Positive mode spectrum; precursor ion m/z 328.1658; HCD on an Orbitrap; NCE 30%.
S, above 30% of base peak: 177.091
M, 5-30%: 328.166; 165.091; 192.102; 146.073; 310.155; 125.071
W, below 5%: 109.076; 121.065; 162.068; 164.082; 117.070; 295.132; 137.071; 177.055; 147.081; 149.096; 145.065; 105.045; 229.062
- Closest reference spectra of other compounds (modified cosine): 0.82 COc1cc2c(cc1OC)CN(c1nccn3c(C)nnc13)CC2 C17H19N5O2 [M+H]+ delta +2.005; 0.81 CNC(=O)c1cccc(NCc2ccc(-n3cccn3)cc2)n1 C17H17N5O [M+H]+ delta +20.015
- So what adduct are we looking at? [M+H]+
- Provide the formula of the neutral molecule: C18H21N3O3
- Precursor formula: C18H22N3O3+
- Assigned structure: COc1cc2c(cc1OC)CN(C(=O)c1nc(C)cc(C)n1)CC2
